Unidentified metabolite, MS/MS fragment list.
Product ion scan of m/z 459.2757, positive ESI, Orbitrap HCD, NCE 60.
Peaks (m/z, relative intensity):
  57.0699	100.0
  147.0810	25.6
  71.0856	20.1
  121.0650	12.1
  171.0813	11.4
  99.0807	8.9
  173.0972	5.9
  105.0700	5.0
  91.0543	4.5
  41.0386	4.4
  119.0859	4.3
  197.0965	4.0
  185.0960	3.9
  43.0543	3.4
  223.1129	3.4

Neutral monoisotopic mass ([M+H]+): 459.2757 - 1.0073 = 458.2684 Da
55 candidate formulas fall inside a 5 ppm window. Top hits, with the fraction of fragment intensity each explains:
C28H34N4O2 +0.5 ppm, 100%
C28H42OS2 +1.6 ppm, 100%
C25H35FN4O3 -2.0 ppm, 100%
C26H39N2O3P -3.1 ppm, 100%
C27H38O6 +3.5 ppm, 100%
Fragment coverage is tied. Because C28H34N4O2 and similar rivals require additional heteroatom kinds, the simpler C27H38O6 is chosen (+3.5 ppm; RDBE 9).
The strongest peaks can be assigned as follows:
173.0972 C12H13O+, loss of C15H26O5
171.0813 C12H11O+, loss of C15H28O5
147.0810 C10H11O+, loss of C17H28O5
121.0650 C8H9O+, loss of C19H30O5
99.0807 C6H11O+, loss of C21H28O5
71.0856 C5H11+, loss of C22H28O6
57.0699 C4H9+, loss of C23H30O6; butyl cation
Everything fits prednisolone tebutate, C27H38O6, SMILES CC(C)(C)CC(=O)OCC(=O)C1(O)CCC2C3CCC4=CC(=O)C=CC4(C)C3C(O)CC21C.
